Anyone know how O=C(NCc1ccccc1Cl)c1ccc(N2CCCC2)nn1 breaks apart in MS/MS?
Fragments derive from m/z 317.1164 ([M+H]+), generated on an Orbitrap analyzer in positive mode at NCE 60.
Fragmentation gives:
MZ  Abundance  Ion
125.015  100  C7H6Cl+
70.065  19  C4H8N+
120.080  18
148.075  11
81.044  10  C4H5N2+
150.102  10  C8H12N3+
194.092  9
95.060  7
317.117  6  C16H18ClN4O+
122.071  5  C6H8N3+
131.060  4  C8H7N2+
108.055  3  C5H6N3+
